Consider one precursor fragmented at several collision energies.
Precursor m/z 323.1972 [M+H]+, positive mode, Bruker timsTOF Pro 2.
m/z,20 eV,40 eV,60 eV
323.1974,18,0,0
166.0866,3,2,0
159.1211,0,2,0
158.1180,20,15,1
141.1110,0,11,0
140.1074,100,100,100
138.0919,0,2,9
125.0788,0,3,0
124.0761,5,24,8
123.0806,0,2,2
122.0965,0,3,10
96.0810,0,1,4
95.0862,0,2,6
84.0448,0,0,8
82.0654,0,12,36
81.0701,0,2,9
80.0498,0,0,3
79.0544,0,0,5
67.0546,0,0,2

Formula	C17H26N2O4
Smiles	Cc1noc(C)c1C(C)CC(=O)N1CCCCC1CCC(=O)O
